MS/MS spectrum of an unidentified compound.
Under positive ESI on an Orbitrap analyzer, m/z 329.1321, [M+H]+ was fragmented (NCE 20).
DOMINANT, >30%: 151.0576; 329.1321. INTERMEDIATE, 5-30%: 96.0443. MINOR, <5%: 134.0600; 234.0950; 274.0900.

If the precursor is [M+H]+, then M = 329.1321 - 1.0073 = 328.1248 Da.
Mass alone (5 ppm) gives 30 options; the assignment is C18H20N2O2S, error +0.8 ppm, RDBE 10.
Fragment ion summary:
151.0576 C9H11S+, loss of C9H10N2O2
134.0600 C8H8NO+, loss of C10H13NOS
96.0443 C5H6NO+, loss of C13H15NOS
ID: O=C(N1CC(Oc2cccnc2)C1)C1(c2cccs2)CCCC1  FORMULA: C18H20N2O2S
